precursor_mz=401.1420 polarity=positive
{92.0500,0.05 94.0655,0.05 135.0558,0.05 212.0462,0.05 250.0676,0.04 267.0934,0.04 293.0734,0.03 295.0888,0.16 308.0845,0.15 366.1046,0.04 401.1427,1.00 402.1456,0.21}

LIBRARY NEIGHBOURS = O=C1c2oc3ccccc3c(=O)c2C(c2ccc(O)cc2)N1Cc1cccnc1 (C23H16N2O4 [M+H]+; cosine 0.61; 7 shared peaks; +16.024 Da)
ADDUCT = [M+H]+
CANDIDATE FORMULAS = C23H17FN4O2 (+2.9 ppm), C10H25ClF3N6O3P (-4.8 ppm), C15H16F4N8O (-9.0 ppm); 159 CHNOPSFCl formulas within 10 ppm
FORMULA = C23H17FN4O2
GROUPS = lactam; phenol; benzene ring; pyridine; pyrazole; aryl fluoride
SMILES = O=C1c2[nH]nc(-c3ccccc3O)c2C(c2ccc(F)cc2)N1Cc1cccnc1
INSTRUMENT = Bruker timsTOF Pro 2
COLLISION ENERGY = stepped 20/40/60 eV
CCS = 195.8
